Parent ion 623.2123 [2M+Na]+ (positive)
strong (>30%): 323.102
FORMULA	C16H16N2O4
INSTRUMENT	Bruker timsTOF Pro 2
COLLISION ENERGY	20/40/60 eV combined
CCS	234.0
